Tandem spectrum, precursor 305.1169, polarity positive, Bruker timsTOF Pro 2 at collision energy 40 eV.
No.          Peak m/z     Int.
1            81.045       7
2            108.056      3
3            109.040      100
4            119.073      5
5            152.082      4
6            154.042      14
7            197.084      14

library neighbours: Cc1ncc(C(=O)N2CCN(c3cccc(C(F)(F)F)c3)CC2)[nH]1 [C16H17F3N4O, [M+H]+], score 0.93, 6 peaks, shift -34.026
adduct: [M+H]+
formula: C15H17ClN4O
smiles: Cc1nc(C(=O)N2CCN(c3ccc(Cl)cc3)CC2)c[nH]1
